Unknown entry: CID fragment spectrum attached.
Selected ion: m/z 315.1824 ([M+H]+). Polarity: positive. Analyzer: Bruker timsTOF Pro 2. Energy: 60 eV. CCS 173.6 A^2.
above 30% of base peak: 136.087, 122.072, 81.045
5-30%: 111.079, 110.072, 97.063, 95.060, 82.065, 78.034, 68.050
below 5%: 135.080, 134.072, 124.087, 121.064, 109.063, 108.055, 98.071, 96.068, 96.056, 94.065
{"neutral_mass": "314.1743", "formula": "C17H22N4O2", "rdbe": "9", "groups": "amide, benzene ring", "smiles": "CC(C)C(=O)Nc1ccc(OCc2nnc(C3CC3)n2C)cc1"}
